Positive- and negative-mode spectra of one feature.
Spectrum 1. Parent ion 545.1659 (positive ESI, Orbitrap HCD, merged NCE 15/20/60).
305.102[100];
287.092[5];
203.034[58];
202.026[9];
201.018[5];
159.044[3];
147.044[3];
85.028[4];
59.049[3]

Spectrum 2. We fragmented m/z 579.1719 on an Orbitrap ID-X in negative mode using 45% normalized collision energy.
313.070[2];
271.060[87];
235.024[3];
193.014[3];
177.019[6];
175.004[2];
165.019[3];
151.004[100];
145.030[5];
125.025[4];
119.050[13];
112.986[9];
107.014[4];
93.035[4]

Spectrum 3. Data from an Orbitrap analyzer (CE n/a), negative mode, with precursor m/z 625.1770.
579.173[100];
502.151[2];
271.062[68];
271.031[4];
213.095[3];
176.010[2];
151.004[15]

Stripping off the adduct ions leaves 580.1798 from 545.1659 as [M+H-2H2O]+; 580.1792 from 579.1719 as [M-H]-; 580.1788 from 625.1770 as [M+HCOO]-.
1. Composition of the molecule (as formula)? C27H32O14
2. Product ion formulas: from the [M+H-2H2O]+ precursor, 305.102 C16H17O6+, 287.092 C16H15O5+, 203.034 C11H7O4+, 202.026 C11H6O4+, 201.018 C11H5O4+
3. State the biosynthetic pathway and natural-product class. Shikimates and Phenylpropanoids > Flavonoids
4. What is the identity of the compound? Naringenin-7-O-rutinoside
5. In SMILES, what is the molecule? CC1OC(OCC2OC(Oc3cc(O)c4c(c3)OC(c3ccc(O)cc3)CC4=O)C(O)C(O)C2O)C(O)C(O)C1O
6. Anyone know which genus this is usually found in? Citrus
